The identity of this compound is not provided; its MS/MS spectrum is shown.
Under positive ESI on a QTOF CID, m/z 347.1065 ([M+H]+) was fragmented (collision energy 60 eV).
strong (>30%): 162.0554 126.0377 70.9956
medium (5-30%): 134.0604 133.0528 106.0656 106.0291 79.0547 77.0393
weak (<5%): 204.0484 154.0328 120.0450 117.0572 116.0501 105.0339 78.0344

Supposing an [M+H]+ ion, M works out to 347.1065 - 1.0073 = 346.0992 Da.
Even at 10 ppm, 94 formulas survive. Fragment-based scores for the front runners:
C10H18N8O2S2 -0.5 ppm, 100%
C15H12F2N6O2 +0.7 ppm, 100%
C17H18N2O4S +1.4 ppm, 100%
The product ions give C17H18N2O4S and C10H18N8O2S2 the same support; formula: C17H18N2O4S (+1.4 ppm, RDBE 10).
Identify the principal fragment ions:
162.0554 C9H8NO2+, loss of C8H11NO2S
134.0604 C8H8NO+, loss of C9H11NO3S
133.0528 C8H7NO+, loss of C9H12NO3S
126.0377 C6H8NS+, loss of C11H11NO4
106.0656 C7H8N+, loss of C10H11NO4S
79.0547 C6H7+, loss of C11H12N2O4S
77.0393 C6H5+, loss of C11H14N2O4S; phenyl
Answer: C17H18N2O4S, c1sc(CC)nc1CC(=O)N1CCOc2c(C(=O)OC)cccc21
